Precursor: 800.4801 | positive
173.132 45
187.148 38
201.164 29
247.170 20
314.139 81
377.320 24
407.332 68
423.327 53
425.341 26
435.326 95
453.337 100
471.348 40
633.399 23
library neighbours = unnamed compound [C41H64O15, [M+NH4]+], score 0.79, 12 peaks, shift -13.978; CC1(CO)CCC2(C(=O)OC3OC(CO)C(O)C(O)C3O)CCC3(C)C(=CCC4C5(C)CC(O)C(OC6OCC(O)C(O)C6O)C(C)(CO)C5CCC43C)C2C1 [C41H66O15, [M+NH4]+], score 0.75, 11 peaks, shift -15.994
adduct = [M+NH4]+
neutral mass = 782.4453
formula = C41H66O14
precursor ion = C41H70NO14+
np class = Terpenoids / Triterpenoids
name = 3-Ara-28-Glc-Bayogenin
smiles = CC1(C)CCC2(C(=O)OC3OC(CO)C(O)C(O)C3O)CCC3(C)C(=CCC4C5(C)CC(O)C(OC6OCC(O)C(O)C6O)C(C)(CO)C5CCC43C)C2C1
instrument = Orbitrap ID-X
collision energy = NCE 20
